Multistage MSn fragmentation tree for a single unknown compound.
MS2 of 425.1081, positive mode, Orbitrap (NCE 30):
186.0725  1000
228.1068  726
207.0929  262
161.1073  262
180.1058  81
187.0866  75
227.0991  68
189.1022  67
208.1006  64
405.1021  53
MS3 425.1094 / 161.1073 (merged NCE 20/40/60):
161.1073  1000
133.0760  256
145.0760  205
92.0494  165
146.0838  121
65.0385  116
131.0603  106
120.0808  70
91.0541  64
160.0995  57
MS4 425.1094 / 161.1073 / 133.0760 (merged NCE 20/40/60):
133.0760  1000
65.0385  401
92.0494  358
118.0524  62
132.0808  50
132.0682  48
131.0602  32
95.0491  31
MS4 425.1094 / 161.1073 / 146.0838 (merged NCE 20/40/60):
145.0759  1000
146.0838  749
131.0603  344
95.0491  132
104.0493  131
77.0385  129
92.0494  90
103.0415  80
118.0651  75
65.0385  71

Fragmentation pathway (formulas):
C18H19F2N4O4S+, minus C8H6F2N2O4S gives C10H13N2+, minus C2H4 gives C8H9N2+
C18H19F2N4O4S+, minus C8H6F2N2O4S gives C10H13N2+, minus CH3 gives C9H10N2+
- How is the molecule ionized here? [M+H]+
- What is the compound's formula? C18H18F2N4O4S
- Connectivity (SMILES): O=c1[nH]c2ccc(S(=O)(=O)N3CCN(c4ccccc4OC(F)F)CC3)cc2[nH]1
